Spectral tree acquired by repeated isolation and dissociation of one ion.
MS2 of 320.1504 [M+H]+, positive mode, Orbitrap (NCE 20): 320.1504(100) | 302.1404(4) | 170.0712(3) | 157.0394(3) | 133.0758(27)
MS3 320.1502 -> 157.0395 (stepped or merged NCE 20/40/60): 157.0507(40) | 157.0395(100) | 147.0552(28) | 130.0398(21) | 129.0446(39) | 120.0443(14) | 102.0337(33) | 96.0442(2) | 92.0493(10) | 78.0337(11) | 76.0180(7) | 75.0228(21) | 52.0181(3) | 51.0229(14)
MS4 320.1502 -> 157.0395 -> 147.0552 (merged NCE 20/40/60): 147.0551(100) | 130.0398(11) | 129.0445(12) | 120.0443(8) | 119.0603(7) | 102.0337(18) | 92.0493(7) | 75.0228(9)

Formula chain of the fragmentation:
C18H18N5O+ -(C9H13N3)-> C9H5N2O+
Formula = C18H17N5O
Smiles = CN(C(=O)c1ccc2nccnc2c1)C1CN(c2ccccn2)C1
